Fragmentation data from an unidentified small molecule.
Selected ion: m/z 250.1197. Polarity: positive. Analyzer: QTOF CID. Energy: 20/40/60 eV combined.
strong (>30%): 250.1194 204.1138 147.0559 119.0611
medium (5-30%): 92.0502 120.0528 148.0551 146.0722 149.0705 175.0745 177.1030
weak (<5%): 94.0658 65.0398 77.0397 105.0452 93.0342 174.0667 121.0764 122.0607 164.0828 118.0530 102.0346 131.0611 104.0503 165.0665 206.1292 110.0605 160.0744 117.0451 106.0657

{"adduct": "[M+H]+", "neutral_mass": "249.1113", "precursor_ion": "C12H16N3O3+", "fragments": "204.1138 C11H14N3O+, 149.0705 C8H9N2O+, 147.0559 C8H7N2O+, 146.0722 C8H8N3+, 119.0611 C7H7N2+", "neutral_losses": "CH2O2 (formic acid (or H2O + CO)) to 204.1138", "formula": "C12H15N3O3", "rdbe": "7", "groups": "carboxylic acid; amide; pyrimidine", "smiles": "CCC(NC(=O)c1cncnc1C1CC1)C(=O)O"}
